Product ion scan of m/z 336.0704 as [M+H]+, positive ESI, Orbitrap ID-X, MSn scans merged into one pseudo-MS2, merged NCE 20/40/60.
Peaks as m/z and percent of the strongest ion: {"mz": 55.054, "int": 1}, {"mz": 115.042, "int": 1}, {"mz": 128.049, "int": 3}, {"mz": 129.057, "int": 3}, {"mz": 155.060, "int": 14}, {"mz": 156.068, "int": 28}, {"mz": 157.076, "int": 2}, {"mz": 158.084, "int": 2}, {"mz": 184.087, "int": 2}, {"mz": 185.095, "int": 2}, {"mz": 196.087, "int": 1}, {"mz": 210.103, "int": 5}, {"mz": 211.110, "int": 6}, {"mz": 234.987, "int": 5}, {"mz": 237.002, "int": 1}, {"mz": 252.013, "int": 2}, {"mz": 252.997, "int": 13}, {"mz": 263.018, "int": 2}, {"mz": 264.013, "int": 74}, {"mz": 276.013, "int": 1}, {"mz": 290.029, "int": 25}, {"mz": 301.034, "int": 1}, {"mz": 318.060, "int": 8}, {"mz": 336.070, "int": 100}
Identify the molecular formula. C15H18BrN3O. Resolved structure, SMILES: Cc1nc2nc(N3CCC(O)CC3)ccc2c(C)c1Br.
